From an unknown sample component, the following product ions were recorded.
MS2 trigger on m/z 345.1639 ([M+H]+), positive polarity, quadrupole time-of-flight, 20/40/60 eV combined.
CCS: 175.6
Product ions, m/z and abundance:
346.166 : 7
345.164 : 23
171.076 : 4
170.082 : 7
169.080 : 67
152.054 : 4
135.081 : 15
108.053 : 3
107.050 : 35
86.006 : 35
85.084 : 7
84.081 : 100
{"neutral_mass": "344.1558", "precursor_ion": "C19H25N2O2S+", "fragments": "169.080 C8H13N2S+; 86.006 C3H4NS+; 84.081 C5H10N+", "diagnostic_ions": "107.050 = hydroxybenzyl, 84.081 = tetrahydropyridinium (piperidine type)", "formula": "C19H24N2O2S", "rdbe": "9", "groups": "amide, benzene ring, piperidine, thiazole", "smiles": "CCOc1ccc(CCC(=O)N2CCCCC2c2nccs2)cc1"}
